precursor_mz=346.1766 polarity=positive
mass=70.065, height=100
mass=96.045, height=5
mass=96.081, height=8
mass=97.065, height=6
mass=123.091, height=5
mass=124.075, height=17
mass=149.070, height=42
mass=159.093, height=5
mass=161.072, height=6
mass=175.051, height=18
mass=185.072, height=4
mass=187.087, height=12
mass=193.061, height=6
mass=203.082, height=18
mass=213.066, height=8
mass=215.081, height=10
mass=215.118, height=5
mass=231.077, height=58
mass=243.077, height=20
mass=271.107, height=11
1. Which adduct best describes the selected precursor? [M+H]+
2. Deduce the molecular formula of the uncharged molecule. C18H23N3O4
3. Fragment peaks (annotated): 243.077 C13H11N2O3+; 231.077 C12H11N2O3+; 203.082 C11H11N2O2+; 187.087 C11H11N2O+; 175.051 C9H7N2O2+; 149.070 C8H9N2O+; 124.075 C7H10NO+; 70.065 C4H8N+
4. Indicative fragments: 70.065 = pyrrolinium (proline/pyrrolidine immonium)
5. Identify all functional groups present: amide, lactam, carbamate, benzene ring
6. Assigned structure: CCOC(=O)Nc1cccc(NC(=O)C2CC(=O)N(C3CC3)C2)c1C
7. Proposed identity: ethyl N-[3-(1-cyclopropyl-5-oxopyrrolidine-3-amido)-2-methylphenyl]carbamate
8. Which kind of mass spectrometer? Bruker timsTOF Pro 2
9. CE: 40 eV
10. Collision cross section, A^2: 175.7
